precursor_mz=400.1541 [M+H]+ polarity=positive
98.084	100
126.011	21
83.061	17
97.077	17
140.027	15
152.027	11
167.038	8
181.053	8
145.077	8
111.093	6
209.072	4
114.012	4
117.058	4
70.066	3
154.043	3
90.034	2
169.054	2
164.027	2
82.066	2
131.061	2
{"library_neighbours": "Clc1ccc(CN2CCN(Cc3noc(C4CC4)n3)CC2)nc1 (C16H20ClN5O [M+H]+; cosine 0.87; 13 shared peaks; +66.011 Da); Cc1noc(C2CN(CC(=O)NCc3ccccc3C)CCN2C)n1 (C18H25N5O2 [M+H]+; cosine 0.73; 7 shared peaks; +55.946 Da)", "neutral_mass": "399.1462", "formula": "C20H22ClN5O2", "fragments": "140.027 C7H7ClN+, 126.011 C6H5ClN+, 98.084 C5H10N2+, 97.077 C5H9N2+, 83.061 C4H7N2+", "smiles": "COc1ccc(-c2noc(CN3CCN(Cc4ncccc4Cl)CC3)n2)cc1", "instrument": "Bruker timsTOF Pro 2", "collision_energy": "60 eV", "ccs": "200.4"}
